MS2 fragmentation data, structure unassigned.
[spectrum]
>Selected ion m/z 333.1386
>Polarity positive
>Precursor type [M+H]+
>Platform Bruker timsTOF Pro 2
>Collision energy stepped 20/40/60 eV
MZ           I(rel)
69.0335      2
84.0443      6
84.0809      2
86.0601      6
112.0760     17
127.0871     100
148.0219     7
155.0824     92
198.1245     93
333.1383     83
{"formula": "C16H20N4O2S", "smiles": "CN(CCN1C(=O)NC(C)(C)C1=O)Cc1nc2ccccc2s1", "name": "3-(2-{[(1,3-benzothiazol-2-yl)methyl](methyl)amino}ethyl)-5,5-dimethylimidazolidine-2,4-dione"}
